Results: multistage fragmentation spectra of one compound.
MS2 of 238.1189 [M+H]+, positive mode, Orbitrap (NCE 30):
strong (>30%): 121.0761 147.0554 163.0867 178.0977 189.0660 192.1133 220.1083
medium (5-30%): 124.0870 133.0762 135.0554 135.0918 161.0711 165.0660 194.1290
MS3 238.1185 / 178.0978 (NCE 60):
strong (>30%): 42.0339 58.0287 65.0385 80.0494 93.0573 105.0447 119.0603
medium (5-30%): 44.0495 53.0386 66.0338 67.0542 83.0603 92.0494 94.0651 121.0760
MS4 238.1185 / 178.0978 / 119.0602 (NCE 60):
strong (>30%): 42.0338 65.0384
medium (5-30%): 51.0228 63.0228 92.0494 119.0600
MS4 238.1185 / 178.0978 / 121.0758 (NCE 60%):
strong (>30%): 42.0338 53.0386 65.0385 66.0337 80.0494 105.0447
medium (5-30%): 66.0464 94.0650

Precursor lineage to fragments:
C11H16N3O3+, minus C2H4O2 gives C9H12N3O+, minus C2H5NO gives C7H7N2+
C11H16N3O3+, minus C2H4O2 gives C9H12N3O+, minus C2H3NO gives C7H9N2+
formula	C11H15N3O3
smiles	CN1C(=O)CCC(C(=O)O)C1c1cnn(C)c1
name	1-methyl-2-(1-methyl-1H-pyrazol-4-yl)-6-oxopiperidine-3-carboxylic acid
